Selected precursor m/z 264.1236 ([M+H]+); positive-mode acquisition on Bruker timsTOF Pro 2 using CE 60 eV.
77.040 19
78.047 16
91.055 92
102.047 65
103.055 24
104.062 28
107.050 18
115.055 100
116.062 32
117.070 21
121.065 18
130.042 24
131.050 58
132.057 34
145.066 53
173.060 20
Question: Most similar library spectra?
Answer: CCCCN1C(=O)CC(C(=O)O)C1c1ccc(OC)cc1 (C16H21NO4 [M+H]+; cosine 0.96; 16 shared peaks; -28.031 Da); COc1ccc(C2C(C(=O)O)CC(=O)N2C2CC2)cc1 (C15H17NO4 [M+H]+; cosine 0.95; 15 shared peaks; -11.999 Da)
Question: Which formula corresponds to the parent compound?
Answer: C14H17NO4
Question: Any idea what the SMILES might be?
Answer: COc1ccc(C2C(C(=O)O)CCC(=O)N2C)cc1
Question: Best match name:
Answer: 2-(4-methoxyphenyl)-1-methyl-6-oxopiperidine-3-carboxylic acid
